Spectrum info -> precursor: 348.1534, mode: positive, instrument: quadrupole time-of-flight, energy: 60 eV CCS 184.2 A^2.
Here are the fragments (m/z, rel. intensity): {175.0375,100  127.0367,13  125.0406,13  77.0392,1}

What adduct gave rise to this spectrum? [M+H]+
From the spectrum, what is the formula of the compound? C15H20F3N3O3
Annotated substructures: amide, urea, benzene ring, trifluoromethyl
Can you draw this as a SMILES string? CC(C)Oc1ccc(CNC(=O)C(C)NC(N)=O)c(C(F)(F)F)c1
Name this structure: 2-(carbamoylamino)-N-{[4-(propan-2-yloxy)-2-(trifluoromethyl)phenyl]methyl}propanamide
